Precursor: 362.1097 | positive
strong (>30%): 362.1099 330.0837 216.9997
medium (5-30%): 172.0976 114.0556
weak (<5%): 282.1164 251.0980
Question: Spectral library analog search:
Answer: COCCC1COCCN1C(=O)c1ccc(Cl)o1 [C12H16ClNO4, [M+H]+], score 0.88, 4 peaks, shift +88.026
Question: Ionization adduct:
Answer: [M+H]+
Question: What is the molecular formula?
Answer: C15H23NO5S2
Question: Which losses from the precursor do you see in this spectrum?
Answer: CH4O (methanol) to 330.0837
Question: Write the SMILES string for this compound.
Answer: COCCC1COCCN1C(=O)c1cc(CS(C)(=O)=O)c(C)s1
Question: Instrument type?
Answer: Bruker timsTOF Pro 2
Question: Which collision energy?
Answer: 20 eV
Question: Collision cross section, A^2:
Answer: 180.0
